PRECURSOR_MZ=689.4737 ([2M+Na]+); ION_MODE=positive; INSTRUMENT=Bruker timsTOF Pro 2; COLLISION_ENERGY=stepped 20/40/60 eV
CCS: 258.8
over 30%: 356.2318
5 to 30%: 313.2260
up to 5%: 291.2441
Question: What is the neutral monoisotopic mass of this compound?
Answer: 333.2416
Question: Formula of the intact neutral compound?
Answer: C19H31N3O2
Question: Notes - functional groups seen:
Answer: tertiary amine; urea; benzene ring
Question: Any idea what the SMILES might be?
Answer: CC(C)(C)c1cccc(OCCCN2CCCN(C(N)=O)CC2)c1
